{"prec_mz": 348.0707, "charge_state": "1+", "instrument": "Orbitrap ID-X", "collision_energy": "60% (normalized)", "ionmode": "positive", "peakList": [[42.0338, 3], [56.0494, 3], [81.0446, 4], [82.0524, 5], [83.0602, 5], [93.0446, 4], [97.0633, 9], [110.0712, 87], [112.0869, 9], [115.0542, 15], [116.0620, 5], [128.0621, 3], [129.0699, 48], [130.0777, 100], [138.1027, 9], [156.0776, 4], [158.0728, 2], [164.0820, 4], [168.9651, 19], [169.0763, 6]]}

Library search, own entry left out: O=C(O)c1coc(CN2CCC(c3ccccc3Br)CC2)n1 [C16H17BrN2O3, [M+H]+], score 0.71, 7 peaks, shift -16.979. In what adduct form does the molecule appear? [M+H]+. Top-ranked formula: C16H18BrN3O. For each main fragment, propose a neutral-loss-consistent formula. 130.0777 C10H10+; 129.0699 C10H9+; 110.0712 C5H8N3+. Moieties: amide, benzene ring, pyrazole, aryl bromide. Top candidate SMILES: CN(C(=O)C1(Cc2ccccc2Br)CC1)c1ccn(C)n1.
